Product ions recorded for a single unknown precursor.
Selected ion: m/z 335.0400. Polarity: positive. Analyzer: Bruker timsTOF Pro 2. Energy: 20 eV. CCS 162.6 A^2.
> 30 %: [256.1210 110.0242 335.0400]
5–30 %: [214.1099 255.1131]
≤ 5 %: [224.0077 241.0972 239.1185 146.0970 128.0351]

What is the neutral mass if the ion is [M+H]+? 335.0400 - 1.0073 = 334.0327 Da.
Allowing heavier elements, C15H15BrN2O2 fits at +3.1 ppm (RDBE 9).
Going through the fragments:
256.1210 C15H16N2O2+, loss of a bromine radical (Br)
255.1131 C15H15N2O2+, loss of hydrogen bromide (BrH)
214.1099 C13H14N2O+, loss of C2H2BrO
110.0242 C5H4NO2+, loss of C10H12BrN
Pretty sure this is 8-bromo-6-methyl-1-(2-methyl-1,3-oxazole-4-carbonyl)-1,2,3,4-tetrahydroquinoline, C15H15BrN2O2, SMILES Cc1cc(Br)c2c(c1)CCCN2C(=O)c1coc(C)n1.
